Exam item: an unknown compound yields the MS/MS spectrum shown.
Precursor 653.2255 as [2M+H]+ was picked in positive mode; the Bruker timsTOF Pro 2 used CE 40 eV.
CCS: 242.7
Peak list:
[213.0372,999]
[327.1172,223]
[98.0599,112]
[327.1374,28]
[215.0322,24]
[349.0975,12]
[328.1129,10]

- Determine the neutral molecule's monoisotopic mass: 326.1089
- Ion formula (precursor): C36H37N4O4S2+
- Determine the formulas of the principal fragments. 213.0372 C13H9OS+; 98.0599 C5H8NO+
- Fragment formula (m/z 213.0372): C13H9OS+
- what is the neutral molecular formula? C18H18N2O2S
- Sum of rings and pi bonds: 11
- Functional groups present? amide; lactam; benzene ring
- What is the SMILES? CN1CC(NC(=O)c2ccccc2Sc2ccccc2)CC1=O
